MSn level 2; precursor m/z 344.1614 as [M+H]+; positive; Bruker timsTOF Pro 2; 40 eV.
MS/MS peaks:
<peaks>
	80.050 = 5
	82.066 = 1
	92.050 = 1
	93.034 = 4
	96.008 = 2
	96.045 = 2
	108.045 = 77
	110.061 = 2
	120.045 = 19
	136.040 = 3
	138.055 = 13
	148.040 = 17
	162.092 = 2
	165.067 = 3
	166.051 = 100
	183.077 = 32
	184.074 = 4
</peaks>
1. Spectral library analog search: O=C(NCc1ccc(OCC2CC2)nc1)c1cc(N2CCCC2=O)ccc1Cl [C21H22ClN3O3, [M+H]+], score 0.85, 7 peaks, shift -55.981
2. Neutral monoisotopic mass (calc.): 343.1532
3. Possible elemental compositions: C13H24F3N3O2S (0.0 ppm), C10H23ClFN7O3 (+1.8 ppm), C18H21N3O4 (+2.7 ppm), C18H21F4NO (-5.3 ppm), C13H19F2N7O2 (-7.9 ppm); 51 CHNOPSFCl formulas within 10 ppm
4. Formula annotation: C18H21N3O4
5. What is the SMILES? O=C(NCc1ccc(OCC2CC2)nc1)c1ncoc1C1CCCO1
